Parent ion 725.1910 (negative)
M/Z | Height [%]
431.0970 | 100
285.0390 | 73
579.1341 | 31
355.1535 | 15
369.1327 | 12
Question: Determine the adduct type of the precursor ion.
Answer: [M-H]-
Question: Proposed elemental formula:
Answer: C32H38O19
Question: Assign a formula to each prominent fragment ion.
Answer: 579.1341 C26H27O15-, 431.0970 C21H19O10-, 285.0390 C15H9O6-
Question: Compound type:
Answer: Flavonoids / Flavonoid glycosides
Question: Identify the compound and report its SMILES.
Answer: C1(Oc2cc(O)c3c(=O)c(OC4OC(CO)C(OC5OC(CO)C(O)C(O)C5O)C4O)c(-c4ccc(O)cc4)oc3c2)OC(C)C(O)C(O)C1O
Question: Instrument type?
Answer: Orbitrap ID-X
Question: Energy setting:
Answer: NCE 20%
